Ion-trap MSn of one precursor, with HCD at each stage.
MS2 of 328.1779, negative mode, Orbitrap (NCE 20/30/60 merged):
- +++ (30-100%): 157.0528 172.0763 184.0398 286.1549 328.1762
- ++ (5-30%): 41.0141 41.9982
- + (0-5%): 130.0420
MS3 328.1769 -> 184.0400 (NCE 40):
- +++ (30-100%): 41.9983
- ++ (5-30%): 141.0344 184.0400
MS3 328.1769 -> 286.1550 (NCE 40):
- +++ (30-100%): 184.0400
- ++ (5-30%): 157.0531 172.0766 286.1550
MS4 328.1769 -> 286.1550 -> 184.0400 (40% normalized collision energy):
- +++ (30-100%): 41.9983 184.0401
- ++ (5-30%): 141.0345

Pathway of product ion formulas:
C17H22N5O2- -(C6H16N4)-> C11H6NO2-
C17H22N5O2- -(CH2N2)-> C16H20N3O2- -(C5H14N2)-> C11H6NO2-
1. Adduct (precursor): [M-H]-
2. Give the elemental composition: C17H23N5O2
3. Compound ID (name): H-Arg-4MbetaNA
4. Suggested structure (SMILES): COc1cc(NC(=O)C(N)CCCN=C(N)N)cc2ccccc12
